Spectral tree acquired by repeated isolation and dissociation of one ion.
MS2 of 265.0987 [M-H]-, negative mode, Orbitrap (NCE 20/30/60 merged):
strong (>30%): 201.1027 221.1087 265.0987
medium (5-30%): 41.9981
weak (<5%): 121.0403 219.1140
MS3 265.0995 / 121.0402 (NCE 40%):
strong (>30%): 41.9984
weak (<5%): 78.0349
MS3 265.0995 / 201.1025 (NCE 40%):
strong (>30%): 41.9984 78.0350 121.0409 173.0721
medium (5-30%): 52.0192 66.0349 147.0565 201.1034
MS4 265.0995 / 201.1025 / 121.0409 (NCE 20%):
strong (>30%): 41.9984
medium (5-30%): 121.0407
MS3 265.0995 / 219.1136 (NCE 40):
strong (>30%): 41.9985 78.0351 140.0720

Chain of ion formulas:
C13H14FN2O3-, minus C7H9FO2 gives C6H5N2O-
C13H14FN2O3-, minus CHFO2 gives C12H13N2O-, minus C6H8 gives C6H5N2O-
Formula: C13H15FN2O3
Smiles: O=C(O)c1cncc(C(=O)NC2CCCCC2F)c1
